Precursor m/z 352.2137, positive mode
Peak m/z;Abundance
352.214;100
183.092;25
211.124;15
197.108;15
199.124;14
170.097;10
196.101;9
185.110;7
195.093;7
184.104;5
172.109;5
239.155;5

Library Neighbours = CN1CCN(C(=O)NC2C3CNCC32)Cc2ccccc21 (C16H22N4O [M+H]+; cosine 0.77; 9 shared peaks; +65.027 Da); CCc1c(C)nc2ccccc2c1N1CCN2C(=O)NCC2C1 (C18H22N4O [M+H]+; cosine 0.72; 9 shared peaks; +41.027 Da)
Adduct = [M+H]+
Candidate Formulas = C20H25N5O (+1.5 ppm), C18H30N3O2P (-3.2 ppm), C14H30ClN5O3 (+7.7 ppm), C20H30FNOS (+9.1 ppm), C12H26FN7O4 (+9.7 ppm); 24 CHNOPSFCl formulas within 10 ppm
Formula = C20H25N5O
Fragments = 211.124 C14H15N2+; 199.124 C13H15N2+; 197.108 C13H13N2+; 196.101 C13H12N2+; 195.093 C13H11N2+; 185.110 C12H13N2+; 183.092 C12H11N2+; 170.097 C12H12N+
Smiles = CCc1c(C)nc2ccccc2c1N1CC(OC)C(c2cn(C)nn2)C1
Instrument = Bruker timsTOF Pro 2
Collision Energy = 20/40/60 eV combined
Ccs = 185.2
